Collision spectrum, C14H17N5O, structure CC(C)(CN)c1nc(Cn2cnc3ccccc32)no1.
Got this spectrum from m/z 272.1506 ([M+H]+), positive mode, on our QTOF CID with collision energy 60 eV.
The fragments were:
```
131.061	100%,
118.053	97%,
158.072	50%,
104.050	15%,
77.039	13%,
91.042	7%,
174.066	5%,
241.109	5%,
199.097	3%
```
